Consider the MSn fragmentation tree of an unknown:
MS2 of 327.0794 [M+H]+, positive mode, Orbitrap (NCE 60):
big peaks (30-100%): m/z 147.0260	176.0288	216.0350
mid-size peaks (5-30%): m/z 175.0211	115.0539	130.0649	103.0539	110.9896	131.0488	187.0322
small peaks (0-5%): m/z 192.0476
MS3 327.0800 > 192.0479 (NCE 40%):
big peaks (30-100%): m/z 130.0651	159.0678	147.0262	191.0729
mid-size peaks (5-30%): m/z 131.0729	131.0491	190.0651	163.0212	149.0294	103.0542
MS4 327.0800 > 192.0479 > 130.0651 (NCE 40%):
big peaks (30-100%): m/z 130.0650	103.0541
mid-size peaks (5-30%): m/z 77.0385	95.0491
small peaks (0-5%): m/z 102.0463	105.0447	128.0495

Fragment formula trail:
C17H15N2O3S+ -(C7H5NO2)-> C10H10NOS+ -(CH2OS)-> C9H8N+
Formula	C17H14N2O3S
Smiles	OC(CNc1nc2ccccc2o1)c1ccc(-c2ccco2)s1
